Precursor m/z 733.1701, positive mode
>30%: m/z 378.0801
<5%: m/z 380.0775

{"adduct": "[2M+Na]+", "formula": "C16H16ClF2N3O2", "instrument": "Bruker timsTOF Pro 2", "collision_energy": "40 eV", "ccs": "259.0"}
